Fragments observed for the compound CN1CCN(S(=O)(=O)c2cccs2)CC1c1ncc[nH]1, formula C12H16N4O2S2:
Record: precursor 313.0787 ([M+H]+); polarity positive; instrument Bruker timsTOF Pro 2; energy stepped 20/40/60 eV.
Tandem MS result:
69.046 11
82.053 5
97.077 75
245.042 100
313.079 35
Ion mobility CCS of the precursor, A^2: 162.5
